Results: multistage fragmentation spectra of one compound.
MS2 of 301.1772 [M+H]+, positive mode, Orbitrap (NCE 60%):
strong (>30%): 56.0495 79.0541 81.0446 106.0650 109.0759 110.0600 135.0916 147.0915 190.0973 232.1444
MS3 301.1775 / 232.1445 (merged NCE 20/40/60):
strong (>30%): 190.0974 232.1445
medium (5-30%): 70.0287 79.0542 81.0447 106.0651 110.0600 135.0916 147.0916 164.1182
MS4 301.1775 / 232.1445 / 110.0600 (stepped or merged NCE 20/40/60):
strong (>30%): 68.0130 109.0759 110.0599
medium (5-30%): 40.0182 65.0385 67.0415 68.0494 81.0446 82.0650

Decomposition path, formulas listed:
C15H21N6O+, minus C2H3N3 gives C13H18N3O+, minus C7H10N2 gives C6H8NO+
From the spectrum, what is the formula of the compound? C15H20N6O
Propose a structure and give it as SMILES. O=C(CCCn1cncn1)N1CCn2nc(C3CC3)cc2C1
